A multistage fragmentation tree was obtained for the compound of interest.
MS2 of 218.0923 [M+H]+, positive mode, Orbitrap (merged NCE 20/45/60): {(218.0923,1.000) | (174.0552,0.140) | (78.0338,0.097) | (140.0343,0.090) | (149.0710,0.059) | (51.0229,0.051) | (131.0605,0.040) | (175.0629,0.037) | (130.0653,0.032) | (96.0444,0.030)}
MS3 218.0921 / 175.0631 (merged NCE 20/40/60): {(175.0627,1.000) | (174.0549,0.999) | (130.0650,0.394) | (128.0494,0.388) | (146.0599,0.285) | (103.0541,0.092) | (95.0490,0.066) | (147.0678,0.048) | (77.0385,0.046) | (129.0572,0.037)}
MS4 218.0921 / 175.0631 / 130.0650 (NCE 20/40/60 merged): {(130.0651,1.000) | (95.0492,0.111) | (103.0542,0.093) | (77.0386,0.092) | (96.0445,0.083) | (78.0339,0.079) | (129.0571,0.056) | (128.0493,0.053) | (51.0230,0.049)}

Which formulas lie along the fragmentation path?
C11H12N3O2+, minus CH3N2 gives C10H9NO2+, minus CHO2 gives C9H8N+
Formula: C11H11N3O2
Smiles: Cc1cc(C)n(-c2ccc(C(=O)O)cn2)n1
